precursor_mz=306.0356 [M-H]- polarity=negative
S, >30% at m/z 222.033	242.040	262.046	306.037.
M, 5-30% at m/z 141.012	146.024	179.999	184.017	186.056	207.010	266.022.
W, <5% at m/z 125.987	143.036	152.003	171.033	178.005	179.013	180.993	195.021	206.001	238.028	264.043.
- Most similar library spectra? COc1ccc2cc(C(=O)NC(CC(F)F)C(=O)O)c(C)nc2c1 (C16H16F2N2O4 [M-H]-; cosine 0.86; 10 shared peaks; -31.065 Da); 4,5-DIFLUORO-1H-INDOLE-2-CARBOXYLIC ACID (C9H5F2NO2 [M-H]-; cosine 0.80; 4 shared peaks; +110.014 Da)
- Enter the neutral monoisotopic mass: 307.0423
- Which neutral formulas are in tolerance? C11H4F3N7O (-0.2 ppm), C8H13F3NO6P (-1.2 ppm), C12H12ClF2NO4 (+1.9 ppm), C13H5N7O3 (-8.2 ppm); 73 CHNOPSFCl formulas within 10 ppm
- From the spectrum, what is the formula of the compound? C12H12ClF2NO4
- Inferred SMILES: COc1cc(C(=O)NC(CC(F)F)C(=O)O)ccc1Cl
- MS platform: Bruker timsTOF Pro 2
- CE: stepped 20/40/60 eV
- Collision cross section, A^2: 167.5
